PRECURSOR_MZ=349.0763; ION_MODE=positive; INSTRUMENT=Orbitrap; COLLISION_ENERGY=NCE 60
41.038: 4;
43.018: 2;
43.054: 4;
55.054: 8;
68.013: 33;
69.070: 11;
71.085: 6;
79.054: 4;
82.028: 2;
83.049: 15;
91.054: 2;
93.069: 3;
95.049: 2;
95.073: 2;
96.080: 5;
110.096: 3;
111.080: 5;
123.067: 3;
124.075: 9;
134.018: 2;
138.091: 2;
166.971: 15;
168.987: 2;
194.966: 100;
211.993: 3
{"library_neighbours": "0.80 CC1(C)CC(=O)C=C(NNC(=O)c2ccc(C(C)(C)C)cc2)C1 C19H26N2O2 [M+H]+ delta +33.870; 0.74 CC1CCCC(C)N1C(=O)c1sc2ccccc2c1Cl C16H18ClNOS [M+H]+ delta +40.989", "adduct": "[M+H]+", "neutral_mass": "348.0699", "candidate_formulas": "C23H9FN2O (-2.5 ppm), C17H17ClN2O2S (-2.6 ppm), C17H14ClFN2O3 (+3.8 ppm); 57 CHNOPSFCl formulas within 5 ppm", "formula": "C17H17ClN2O2S", "smiles": "CC1(C)CC(=O)CC(=NNC(=O)c2sc3ccccc3c2Cl)C1", "name": "3-Chloro-N'-[(1Z)-3,3-dimethyl-5-oxocyclohexylidene]-1-benzothiophene-2-carbohydrazide"}
